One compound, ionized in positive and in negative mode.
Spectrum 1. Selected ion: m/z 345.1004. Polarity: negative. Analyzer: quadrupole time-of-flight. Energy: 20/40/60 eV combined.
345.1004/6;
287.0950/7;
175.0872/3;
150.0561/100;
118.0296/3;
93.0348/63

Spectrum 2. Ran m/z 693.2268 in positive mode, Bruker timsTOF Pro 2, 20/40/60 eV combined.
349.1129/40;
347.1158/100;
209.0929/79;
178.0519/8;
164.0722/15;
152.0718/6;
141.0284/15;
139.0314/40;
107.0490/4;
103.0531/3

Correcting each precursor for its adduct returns 346.1077 from 345.1004 as [M-H]-; 346.1098 from 693.2268 as [2M+H]+.
{"formula": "C18H19ClN2O3", "fragments": "from the [M-H]- precursor, 287.0950 C16H16ClN2O-, 150.0561 C8H8NO2-, 118.0296 C7H4NO-, 93.0348 C6H5O-", "smiles": "CNC(=O)c1ccc(OCC(=O)NC(C)c2ccccc2Cl)cc1"}
